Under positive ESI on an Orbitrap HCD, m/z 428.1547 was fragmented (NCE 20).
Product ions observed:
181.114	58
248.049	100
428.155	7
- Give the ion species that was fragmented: [M+H]+
- Formula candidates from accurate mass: C21H22FN5O2S (-0.9 ppm), C15H30ClN5O3S2 (-1.0 ppm), C20H29NO5S2 (-3.0 ppm), C17H24F3NO8 (+4.7 ppm); 87 CHNOPSFCl formulas within 5 ppm
- Which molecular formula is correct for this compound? C21H22FN5O2S
- Determine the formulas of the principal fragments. 248.049 C11H10N3O2S+, 181.114 C10H14FN2+
- Best-matching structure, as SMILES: CCc1nc2sc(C(c3ccco3)N3CCN(c4ccccc4F)CC3)c(O)n2n1
